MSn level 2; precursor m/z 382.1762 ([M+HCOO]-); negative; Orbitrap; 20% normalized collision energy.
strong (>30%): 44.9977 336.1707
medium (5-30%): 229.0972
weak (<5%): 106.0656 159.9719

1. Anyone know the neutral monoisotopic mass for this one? 337.1790
2. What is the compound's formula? C20H23N3O2
3. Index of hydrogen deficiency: 11
4. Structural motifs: lactam; urea; benzene ring
5. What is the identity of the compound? 3-[1-(3,4-DIMETHYLPHENYL)-2-OXOPYRROLIDIN-3-YL]-1-(2-METHYLPHENYL)UREA
6. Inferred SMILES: c1cccc(C)c1NC(=O)NC1CCN(c2ccc(C)c(C)c2)C1=O
